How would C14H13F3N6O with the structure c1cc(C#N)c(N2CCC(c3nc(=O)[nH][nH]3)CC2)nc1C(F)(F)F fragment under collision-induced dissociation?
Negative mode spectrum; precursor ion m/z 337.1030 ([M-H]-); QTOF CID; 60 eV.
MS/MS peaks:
strong (>30%): 186.029 116.025
medium (5-30%): 89.013 159.018
weak (<5%): 138.065 161.032 212.042
CCS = 200.3
